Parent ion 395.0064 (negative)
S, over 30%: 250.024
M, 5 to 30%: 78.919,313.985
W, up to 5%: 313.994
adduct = [M-H]-
neutral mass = 396.0143
formula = C16H17BrN2O3S
fragments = 313.985 C12H13BrNO2S-, 250.024 C12H13BrN-, 78.919 Br-
diagnostic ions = 78.919 = bromide
name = (4aS,9aS)-6-bromo-9-[(1,2-oxazol-3-yl)methanesulfonyl]-2,3,4,4a,9,9a-hexahydro-1H-carbazole
smiles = Brc1ccc2c(c1)C1CCCCC1N2S(=O)(=O)Cc1ccon1
instrument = Bruker timsTOF Pro 2
collision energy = 20/40/60 eV combined
ccs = 179.8
